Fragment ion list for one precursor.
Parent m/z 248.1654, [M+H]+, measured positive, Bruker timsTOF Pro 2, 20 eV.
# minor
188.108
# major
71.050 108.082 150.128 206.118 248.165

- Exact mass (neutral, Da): 247.1572
- Any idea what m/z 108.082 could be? C7H10N+
- Determine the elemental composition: C15H21NO2
- What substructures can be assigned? amide, benzene ring
- Suggested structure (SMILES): Cc1cccc(C(C)C)c1NC(=O)C1CCCO1
